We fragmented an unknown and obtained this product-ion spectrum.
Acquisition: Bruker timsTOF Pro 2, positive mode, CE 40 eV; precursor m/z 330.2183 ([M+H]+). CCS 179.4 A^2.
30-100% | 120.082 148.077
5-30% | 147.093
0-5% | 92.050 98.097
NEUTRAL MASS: 329.2103
PRECURSOR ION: C19H28N3O2+
FRAGMENTS: 148.077 C9H10NO+, 147.093 C9H11N2+, 120.082 C8H10N+
FORMULA: C19H27N3O2
RDBE: 8
GROUPS: amide, pyridine
SMILES: C=CCNC(=O)C1(NC(=O)CCCc2ccccn2)CCCCC1
